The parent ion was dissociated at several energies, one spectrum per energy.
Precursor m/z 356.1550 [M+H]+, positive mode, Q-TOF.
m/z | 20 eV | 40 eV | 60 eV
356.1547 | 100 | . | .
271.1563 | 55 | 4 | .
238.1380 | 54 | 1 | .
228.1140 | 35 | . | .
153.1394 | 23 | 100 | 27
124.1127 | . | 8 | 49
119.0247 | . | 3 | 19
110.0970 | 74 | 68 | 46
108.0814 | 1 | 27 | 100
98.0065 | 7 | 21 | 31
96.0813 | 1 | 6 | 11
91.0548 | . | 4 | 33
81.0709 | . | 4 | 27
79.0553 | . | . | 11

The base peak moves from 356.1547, C18H22N5OS+, at the lowest energy to 108.0814, C7H10N+, at the highest.
Formula: C18H21N5OS
Smiles: [nH]1cc(C#N)cc1C(=O)N1CCC2(CC1)CC2N(C)Cc1nccs1
